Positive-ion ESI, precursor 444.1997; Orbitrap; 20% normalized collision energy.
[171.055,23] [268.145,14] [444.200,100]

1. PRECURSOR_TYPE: [M+H]+
2. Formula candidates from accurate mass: C17H26FN7O6 (-1.0 ppm), C22H35Cl2N3S (-1.0 ppm), C20H30F5NO2S (+1.5 ppm), C23H24F3N5O (-2.0 ppm), C18H30N5O6P (-2.1 ppm); 69 CHNOPSFCl formulas within 5 ppm
3. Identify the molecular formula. C23H24F3N5O
4. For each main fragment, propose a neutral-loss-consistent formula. 268.145 C16H18N3O+, 171.055 C10H7N2O+
5. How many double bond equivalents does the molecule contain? 13
6. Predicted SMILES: CN(CC1CCN(C(=O)c2cccc(-n3cccn3)c2)CC1)c1cc(C(F)(F)F)ccn1
